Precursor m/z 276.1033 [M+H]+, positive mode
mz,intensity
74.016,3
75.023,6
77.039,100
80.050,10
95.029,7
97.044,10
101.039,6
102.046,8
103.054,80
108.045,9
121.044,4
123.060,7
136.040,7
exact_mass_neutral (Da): 275.0958
Formulas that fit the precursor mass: C15H14FNO3 (+0.9 ppm), C12H19Cl2N3 (+1.5 ppm), C11H13N7S (+2.6 ppm), C15H17NO2S (-7.2 ppm), C13H13F4NO (+9.8 ppm); 30 CHNOPSFCl formulas within 10 ppm
Elemental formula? C15H14FNO3
Structure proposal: c1(CCOC(=O)c2ccc(C)[nH]c2=O)ccc(F)cc1
Which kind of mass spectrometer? Bruker timsTOF Pro 2
Energy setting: 60 eV
CCS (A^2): 160.0
